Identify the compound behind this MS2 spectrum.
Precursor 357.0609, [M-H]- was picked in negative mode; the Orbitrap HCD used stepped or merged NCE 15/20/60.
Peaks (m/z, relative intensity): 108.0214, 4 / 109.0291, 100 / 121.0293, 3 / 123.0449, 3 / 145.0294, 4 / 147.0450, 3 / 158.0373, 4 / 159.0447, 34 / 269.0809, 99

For [M-H]- the neutral molecule weighs 357.0609 + 1.0073 = 358.0682.
71 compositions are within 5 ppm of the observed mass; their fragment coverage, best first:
C13H15ClN4O6 +0.5 ppm, 100%
C12H15N4O7P +1.0 ppm, 100%
C18H14O8 -1.9 ppm, 100%
Parsimony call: C18H14O8 (-1.9 ppm, RDBE 12) beats C13H15ClN4O6, which covers the fragments equally but needs more heteroatom kinds.
How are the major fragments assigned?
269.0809 C16H13O4-, loss of C2O4
159.0447 C10H7O2-, loss of C8H6O6
158.0373 C10H6O2-, loss of C8H7O6
147.0450 C9H7O2-, loss of C9H6O6
145.0294 C9H5O2-, loss of C9H8O6
109.0291 C6H5O2-, loss of C12H8O6
108.0214 C6H4O2-, loss of C12H9O6
Bond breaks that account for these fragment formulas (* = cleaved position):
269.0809 *C=Cc1ccc(O)c(O)c1C(*)=Cc1ccc(O)c(O)c1
109.0291 *c1ccc(O)c(O)c1
108.0214 *c1ccc(O)c(O)c1
Conclusion: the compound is O=C(O)C=Cc1ccc(O)c(O)c1C(=Cc1ccc(O)c(O)c1)C(=O)O, formula C18H14O8.
